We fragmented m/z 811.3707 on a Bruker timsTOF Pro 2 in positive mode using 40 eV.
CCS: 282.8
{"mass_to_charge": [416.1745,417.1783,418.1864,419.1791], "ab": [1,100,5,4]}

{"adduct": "[2M+Na]+", "formula": "C23H26N2O4"}
